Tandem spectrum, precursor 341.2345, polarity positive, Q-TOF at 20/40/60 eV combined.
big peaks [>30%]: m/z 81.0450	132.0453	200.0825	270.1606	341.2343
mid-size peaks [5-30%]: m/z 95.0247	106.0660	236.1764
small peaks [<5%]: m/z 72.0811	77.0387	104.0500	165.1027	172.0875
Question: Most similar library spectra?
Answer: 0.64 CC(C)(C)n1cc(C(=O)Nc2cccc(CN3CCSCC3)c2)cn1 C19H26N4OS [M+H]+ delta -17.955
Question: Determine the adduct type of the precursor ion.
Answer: [M+H]+
Question: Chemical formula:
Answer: C20H28N4O
Question: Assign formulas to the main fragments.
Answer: 270.1606 C16H20N3O+; 200.0825 C11H10N3O+; 132.0453 C8H6NO+
Question: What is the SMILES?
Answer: CCC(CC)n1ccc(C(=O)Nc2ccccc2CN2CCCC2)n1
